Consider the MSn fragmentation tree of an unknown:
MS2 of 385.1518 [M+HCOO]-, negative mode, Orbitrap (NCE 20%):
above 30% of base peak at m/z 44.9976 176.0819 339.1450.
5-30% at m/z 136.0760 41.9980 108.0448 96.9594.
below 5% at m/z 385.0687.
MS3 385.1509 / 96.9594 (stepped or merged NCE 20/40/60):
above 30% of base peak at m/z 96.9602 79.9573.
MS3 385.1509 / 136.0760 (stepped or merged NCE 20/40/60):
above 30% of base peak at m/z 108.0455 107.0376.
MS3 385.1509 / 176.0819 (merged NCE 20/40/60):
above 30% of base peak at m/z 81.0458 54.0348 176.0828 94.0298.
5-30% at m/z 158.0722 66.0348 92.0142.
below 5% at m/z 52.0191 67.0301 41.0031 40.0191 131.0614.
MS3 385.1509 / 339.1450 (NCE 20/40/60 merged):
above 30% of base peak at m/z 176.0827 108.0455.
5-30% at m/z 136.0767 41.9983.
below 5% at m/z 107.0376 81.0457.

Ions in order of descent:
C19H21N4O5-, minus C11H11N3O4 gives C8H10NO-
C19H21N4O5-, minus C10H11NO4 gives C9H10N3O-
C19H21N4O5-, minus CH2O2 gives C18H19N4O3-
{"formula": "C18H20N4O3", "smiles": "CCOc1ccccc1NC(=O)NCc1ccc(-c2ccnn2C)o1"}
